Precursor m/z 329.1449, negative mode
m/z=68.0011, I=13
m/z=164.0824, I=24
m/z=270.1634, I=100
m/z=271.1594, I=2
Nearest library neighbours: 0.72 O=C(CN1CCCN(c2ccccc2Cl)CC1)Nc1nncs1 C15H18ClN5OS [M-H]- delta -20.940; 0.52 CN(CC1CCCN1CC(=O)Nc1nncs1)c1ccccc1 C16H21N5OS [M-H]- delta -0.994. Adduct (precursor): [M-H]-. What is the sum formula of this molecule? C17H22N4OS. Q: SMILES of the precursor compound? Cc1ccc(CCC2CCN(C(=O)Nc3nncs3)CC2)cc1. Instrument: Bruker timsTOF Pro 2. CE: 60 eV. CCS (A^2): 192.6.
